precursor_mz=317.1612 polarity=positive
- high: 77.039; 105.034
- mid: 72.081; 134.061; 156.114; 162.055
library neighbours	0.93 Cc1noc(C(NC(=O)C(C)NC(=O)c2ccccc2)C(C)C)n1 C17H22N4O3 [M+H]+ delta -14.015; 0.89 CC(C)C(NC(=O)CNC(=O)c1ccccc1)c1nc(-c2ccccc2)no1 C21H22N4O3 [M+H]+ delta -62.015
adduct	[M+H]+
neutral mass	316.1535
formula	C16H20N4O3
precursor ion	C16H21N4O3+
fragments	162.055 C9H8NO2+, 156.114 C7H14N3O+, 134.061 C8H8NO+, 105.034 C7H5O+, 77.039 C6H5+, 72.081 C4H10N+
smiles	Cc1noc(C(NC(=O)CNC(=O)c2ccccc2)C(C)C)n1
instrument	Bruker timsTOF Pro 2
collision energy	stepped 20/40/60 eV
ccs	172.1
